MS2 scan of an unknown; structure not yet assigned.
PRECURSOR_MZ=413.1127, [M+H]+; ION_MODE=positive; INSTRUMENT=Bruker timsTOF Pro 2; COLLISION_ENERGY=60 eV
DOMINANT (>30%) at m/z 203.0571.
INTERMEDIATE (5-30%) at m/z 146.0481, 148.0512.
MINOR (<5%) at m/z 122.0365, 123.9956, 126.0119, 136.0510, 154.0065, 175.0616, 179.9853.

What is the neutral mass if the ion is [M+H]+? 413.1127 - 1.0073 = 412.1054 Da.
Mass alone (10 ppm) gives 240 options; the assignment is C19H17ClN6O3, error +0.9 ppm, RDBE 14.
Which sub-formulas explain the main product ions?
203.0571 C9H7N4O2+, loss of C10H11ClN2O
179.9853 C8H3ClNO2+, loss of C11H15N5O
123.9956 C6H3ClN+, loss of C13H15N5O3
Note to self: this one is C1CC1NC(=O)c1cc(NC(=O)c2cnn(-c3ccc(=O)[nH]n3)c2C)ccc1Cl, C19H17ClN6O3.
